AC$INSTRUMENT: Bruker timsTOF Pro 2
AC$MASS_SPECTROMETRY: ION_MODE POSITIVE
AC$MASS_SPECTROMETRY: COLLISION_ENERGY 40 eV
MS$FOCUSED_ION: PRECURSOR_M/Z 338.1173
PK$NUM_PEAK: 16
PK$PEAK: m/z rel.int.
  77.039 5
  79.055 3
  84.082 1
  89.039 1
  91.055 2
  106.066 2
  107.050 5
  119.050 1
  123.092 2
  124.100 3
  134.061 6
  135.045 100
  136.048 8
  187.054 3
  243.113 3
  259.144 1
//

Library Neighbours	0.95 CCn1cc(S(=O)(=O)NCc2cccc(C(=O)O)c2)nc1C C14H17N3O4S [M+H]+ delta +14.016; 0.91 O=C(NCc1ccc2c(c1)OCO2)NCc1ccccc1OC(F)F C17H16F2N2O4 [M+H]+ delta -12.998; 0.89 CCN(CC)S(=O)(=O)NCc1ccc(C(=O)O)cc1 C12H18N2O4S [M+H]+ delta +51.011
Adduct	[M+H]+
Candidate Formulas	C15H19N3O4S (+1.2 ppm), C10H22F3N3O2S2 (-1.6 ppm), C10H17ClF5N5 (+2.3 ppm), C11H23F3NO3PS (+3.5 ppm), C13H18F3N3O2S (+8.4 ppm); 67 CHNOPSFCl formulas within 10 ppm
Formula	C15H19N3O4S
Smiles	CC(C)c1nc(S(=O)(=O)NCc2cccc(C(=O)O)c2)cn1C
